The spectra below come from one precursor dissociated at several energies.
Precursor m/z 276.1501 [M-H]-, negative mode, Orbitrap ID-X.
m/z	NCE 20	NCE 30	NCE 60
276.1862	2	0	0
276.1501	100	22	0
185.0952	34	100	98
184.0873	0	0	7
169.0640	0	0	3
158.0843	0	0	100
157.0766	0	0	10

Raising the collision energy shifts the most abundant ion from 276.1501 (C18H18N3-) to 158.0843 (C10H10N2-).
Question: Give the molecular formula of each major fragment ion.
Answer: 185.0952 C11H11N3-; 158.0843 C10H10N2-; 157.0766 C10H9N2-
Question: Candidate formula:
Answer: C18H19N3
Question: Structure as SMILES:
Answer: Cc1nc(-c2cccc(NCc3ccccc3)c2)[nH]c1C
